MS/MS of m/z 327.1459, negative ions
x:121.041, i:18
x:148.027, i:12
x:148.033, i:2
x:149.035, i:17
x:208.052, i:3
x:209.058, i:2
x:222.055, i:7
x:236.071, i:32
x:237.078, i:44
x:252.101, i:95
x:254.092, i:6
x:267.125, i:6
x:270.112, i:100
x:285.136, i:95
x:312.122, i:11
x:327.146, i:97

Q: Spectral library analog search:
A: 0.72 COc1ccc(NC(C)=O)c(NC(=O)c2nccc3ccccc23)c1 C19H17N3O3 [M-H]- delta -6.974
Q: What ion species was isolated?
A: [M-H]-
Q: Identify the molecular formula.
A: C17H20N4O3
Q: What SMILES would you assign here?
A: COc1ccc(NC(C)=O)c(NC(=O)c2ccc(N(C)C)nc2)c1
Q: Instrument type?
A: Bruker timsTOF Pro 2
Q: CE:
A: stepped 20/40/60 eV
Q: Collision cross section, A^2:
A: 186.5
